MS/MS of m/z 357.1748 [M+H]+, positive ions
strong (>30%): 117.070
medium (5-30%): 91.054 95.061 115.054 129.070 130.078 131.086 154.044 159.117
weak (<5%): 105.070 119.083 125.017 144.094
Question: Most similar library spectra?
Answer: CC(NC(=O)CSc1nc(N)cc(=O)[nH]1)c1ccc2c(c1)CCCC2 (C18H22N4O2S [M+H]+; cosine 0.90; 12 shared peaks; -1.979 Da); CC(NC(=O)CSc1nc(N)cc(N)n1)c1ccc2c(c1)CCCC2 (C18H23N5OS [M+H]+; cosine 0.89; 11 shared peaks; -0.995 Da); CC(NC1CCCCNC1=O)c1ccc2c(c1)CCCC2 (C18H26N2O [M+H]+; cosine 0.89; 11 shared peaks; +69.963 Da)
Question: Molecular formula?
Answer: C19H24N4OS
Question: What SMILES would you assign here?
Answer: C(=O)(CSc1nc(C)cc(N)n1)NC(C)c1ccc2c(c1)CCCC2
Question: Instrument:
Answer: Bruker timsTOF Pro 2
Question: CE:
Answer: 60 eV
Question: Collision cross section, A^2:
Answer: 194.6
